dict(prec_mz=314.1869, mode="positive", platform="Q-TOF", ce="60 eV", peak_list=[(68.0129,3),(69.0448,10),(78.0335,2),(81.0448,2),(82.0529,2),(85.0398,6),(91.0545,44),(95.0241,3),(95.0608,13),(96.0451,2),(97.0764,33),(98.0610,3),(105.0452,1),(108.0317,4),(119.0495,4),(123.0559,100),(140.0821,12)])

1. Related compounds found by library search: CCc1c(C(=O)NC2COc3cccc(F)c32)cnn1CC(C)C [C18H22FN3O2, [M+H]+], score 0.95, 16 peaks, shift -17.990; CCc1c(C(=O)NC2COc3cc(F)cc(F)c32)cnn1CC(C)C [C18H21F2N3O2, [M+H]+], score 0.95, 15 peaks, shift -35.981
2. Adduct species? [M+H]+
3. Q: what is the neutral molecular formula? C18H23N3O2
4. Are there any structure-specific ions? 91.0545 = benzyl/tropylium
5. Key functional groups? amide, benzene ring, pyrazole
6. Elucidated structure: CCc1c(C(=O)NC2COc3ccccc32)cnn1CC(C)C
7. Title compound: N-(2,3-dihydro-1-benzofuran-3-yl)-5-ethyl-1-(2-methylpropyl)-1H-pyrazole-4-carboxamide
